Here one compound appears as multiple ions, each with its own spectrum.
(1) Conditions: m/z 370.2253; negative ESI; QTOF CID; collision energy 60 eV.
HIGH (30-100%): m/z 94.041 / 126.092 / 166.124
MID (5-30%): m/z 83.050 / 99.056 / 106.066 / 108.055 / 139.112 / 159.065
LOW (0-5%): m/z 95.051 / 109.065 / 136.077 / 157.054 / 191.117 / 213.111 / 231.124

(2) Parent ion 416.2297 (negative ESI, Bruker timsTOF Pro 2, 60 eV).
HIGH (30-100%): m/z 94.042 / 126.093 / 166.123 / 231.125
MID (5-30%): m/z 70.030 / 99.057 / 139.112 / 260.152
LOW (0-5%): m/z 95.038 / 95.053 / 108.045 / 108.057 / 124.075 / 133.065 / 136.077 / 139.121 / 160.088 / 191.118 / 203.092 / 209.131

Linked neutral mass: 371.2326 from 370.2253 as [M-H]-; 371.2315 from 416.2297 as [M+HCOO]-
{"formula": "C20H29N5O2", "fragments": "from the [M-H]- precursor, 139.112 C9H15O-, 126.092 C7H12NO-, 106.066 C7H8N-, 99.056 C4H7N2O-, 94.041 C4H4N3-", "smiles": "O=C(NC1CCCN(c2cccnn2)C1)C1CN(C(=O)C2CCCCC2)C1", "name": "1-cyclohexanecarbonyl-N-[1-(pyridazin-3-yl)piperidin-3-yl]azetidine-3-carboxamide"}
